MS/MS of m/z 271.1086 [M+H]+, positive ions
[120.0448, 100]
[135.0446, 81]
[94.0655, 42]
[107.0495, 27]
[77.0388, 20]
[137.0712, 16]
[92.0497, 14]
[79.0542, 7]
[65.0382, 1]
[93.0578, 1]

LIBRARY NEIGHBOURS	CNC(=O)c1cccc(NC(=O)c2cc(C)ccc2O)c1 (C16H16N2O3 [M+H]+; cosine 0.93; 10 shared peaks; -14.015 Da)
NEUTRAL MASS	270.1004
FORMULA	C15H14N2O3
RDBE	10
NAME	N-(4-carbamoylphenyl)-2-hydroxy-5-methylbenzamide
SMILES	Cc1ccc(O)c(C(=O)Nc2ccc(C(N)=O)cc2)c1
INSTRUMENT	Bruker timsTOF Pro 2
COLLISION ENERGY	40 eV
CCS	167.9
